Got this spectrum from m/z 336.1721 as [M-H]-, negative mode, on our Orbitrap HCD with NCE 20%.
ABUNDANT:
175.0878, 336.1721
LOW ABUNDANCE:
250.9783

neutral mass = 337.1790
precursor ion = C20H22N3O2-
fragments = 175.0878 C10H11N2O-
formula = C20H23N3O2
rdbe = 11
smiles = CCN1C(=O)Cc2cc(NC(=O)NCCCc3ccccc3)ccc21
